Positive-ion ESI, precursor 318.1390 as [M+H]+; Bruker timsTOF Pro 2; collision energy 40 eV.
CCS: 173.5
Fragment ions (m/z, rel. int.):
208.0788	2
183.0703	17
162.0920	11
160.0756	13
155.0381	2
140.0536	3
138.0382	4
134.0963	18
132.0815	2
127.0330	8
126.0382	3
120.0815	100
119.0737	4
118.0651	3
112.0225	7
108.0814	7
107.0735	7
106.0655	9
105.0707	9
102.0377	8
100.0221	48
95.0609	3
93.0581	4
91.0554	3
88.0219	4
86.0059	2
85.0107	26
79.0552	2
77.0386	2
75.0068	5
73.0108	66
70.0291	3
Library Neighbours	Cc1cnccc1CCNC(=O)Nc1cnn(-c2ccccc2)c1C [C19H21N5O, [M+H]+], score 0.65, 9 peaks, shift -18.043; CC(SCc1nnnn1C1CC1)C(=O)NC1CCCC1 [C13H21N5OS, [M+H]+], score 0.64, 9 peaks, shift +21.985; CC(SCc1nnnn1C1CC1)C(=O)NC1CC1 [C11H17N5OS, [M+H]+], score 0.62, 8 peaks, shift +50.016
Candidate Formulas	C16H25Cl2NO (+1.3 ppm), C15H19N5OS (+2.2 ppm), C12H15N9O2 (-9.9 ppm); 41 CHNOPSFCl formulas within 10 ppm
Formula	C15H19N5OS
Smiles	CC(SCc1nnnn1C1CC1)C(=O)N(C)c1ccccc1
